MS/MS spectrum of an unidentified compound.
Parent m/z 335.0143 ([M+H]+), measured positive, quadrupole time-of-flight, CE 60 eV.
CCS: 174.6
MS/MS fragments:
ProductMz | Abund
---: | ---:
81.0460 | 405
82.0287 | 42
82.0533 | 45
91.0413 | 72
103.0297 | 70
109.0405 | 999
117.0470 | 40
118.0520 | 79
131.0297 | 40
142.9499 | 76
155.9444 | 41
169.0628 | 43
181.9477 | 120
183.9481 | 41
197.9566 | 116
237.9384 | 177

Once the [M+H]+ adduct is accounted for, M = 335.0143 - 1.0073 = 334.0070 Da.
Allowing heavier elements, C13H11BrN4O2 fits at +1.5 ppm (RDBE 10).
How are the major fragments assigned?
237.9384 C8H3BrN2O2+, loss of C5H9N2
142.9499 C5H4Br+, loss of C8H8N4O2
82.0533 C4H6N2+, loss of C9H6BrN2O2
81.0460 C4H5N2+, loss of C9H7BrN2O2
Output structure COc1ccc(Br)cc1-c1noc(-c2ccnn2C)n1, formula C13H11BrN4O2.
